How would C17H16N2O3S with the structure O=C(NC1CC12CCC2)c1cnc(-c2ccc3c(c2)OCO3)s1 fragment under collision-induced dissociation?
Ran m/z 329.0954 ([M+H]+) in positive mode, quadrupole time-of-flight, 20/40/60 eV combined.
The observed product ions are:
MZ: 329.097, height: 100, id: C17H17N2O3S+ | MZ: 148.024, height: 38 | MZ: 206.028, height: 24, id: C10H8NO2S+ | MZ: 176.017, height: 14, id: C9H6NOS+ | MZ: 249.033, height: 9, id: C11H9N2O3S+ | MZ: 301.065, height: 8, id: C15H13N2O3S+ | MZ: 165.002, height: 5 | MZ: 104.050, height: 4, id: C7H6N+ | MZ: 204.013, height: 3, id: C10H6NO2S+ | MZ: 121.011, height: 3 | MZ: 191.028, height: 3, id: C9H7N2OS+ | MZ: 232.007, height: 3, id: C11H6NO3S+ | MZ: 219.024, height: 2, id: C10H7N2O2S+ | MZ: 122.008, height: 2
Collision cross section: 182.5
